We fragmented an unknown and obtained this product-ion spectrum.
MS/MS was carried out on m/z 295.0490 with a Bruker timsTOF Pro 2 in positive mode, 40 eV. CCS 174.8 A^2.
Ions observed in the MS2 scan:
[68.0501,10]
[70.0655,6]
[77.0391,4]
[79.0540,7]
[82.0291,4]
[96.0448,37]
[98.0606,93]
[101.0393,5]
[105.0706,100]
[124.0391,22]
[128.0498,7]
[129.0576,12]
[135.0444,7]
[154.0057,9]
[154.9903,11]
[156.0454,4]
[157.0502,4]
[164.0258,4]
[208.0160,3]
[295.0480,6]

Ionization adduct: [M+H]+. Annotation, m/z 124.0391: C6H6NO2+. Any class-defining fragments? 77.0391 = phenyl. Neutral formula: C13H11ClN2O4. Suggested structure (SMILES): Cc1nc(C)c(C(=O)Nc2ccc(C(=O)O)c(Cl)c2)o1.
